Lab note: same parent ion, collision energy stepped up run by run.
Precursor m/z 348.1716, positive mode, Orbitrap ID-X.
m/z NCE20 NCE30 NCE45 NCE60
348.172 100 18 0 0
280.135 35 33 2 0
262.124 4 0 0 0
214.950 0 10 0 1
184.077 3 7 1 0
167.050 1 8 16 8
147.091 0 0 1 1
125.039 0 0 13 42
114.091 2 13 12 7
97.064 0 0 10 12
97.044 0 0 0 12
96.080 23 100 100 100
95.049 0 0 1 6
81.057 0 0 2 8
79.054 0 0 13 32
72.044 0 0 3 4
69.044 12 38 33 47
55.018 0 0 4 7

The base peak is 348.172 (C18H23FN3O3+) when the collision energy is low and 96.080 (C6H10N+) when it is high.
Adduct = [M+H]+
Fragments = 280.135 C15H19FNO3+; 167.050 C9H8FO2+; 125.039 C7H6FO+; 114.091 C6H12NO+; 97.064 C6H9O+; 97.044 C6H6F+; 96.080 C6H10N+; 79.054 C6H7+
Formula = C18H22FN3O3
Name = rac-3-(2-fluorophenoxy)-N-[(1R,2R)-2-hydroxy-4-[(1H-imidazol-1-yl)methyl]cyclopentyl]propanamide
Smiles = c1(F)ccccc1OCCC(=O)NC1CC(Cn2ccnc2)CC1O
